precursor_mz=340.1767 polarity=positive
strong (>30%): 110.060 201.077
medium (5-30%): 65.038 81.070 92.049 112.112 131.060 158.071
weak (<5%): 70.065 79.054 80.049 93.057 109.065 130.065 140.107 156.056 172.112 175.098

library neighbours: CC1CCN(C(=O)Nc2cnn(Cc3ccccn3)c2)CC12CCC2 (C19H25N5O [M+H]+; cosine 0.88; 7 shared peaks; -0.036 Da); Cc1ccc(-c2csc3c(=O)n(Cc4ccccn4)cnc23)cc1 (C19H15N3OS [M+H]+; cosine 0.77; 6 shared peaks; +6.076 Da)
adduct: [M+H]+
neutral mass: 339.1695
formula: C18H21N5O2
precursor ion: C18H22N5O2+
smiles: CN1C(=O)N(c2ccnn2Cc2ccccn2)C(=O)C12CCCCC2
instrument: Orbitrap ID-X
collision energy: NCE 60
